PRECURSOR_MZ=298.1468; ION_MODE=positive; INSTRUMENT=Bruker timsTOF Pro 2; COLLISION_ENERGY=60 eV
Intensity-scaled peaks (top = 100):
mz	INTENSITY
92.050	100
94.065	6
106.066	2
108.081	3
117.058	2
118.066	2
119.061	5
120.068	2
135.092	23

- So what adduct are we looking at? [M+H]+
- From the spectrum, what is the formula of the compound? C16H16FN5
- What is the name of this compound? N-{[2-(dimethylamino)pyridin-3-yl]methyl}-8-fluoroquinazolin-4-amine
- Resolved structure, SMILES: CN(C)c1ncccc1CNc1ncnc2c(F)cccc12
